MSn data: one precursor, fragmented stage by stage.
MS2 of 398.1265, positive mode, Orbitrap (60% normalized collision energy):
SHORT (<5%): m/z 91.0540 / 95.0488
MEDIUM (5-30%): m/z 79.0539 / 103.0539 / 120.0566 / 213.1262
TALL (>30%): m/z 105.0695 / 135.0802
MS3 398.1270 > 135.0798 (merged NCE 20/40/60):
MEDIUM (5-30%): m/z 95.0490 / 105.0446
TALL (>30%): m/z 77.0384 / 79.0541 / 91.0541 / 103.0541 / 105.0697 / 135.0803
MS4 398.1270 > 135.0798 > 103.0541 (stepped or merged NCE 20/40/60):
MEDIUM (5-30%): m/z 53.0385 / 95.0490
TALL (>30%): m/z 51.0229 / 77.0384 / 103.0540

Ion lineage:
C21H21ClN3O3+ -(C12H10ClN3O2)-> C9H11O+ -(CH4O)-> C8H7+
Adduct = [M+H]+
Formula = C21H20ClN3O3
Smiles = COc1ccc(CCN2CC3=C(C2=O)C(c2ccccc2Cl)NC(=O)N3)cc1
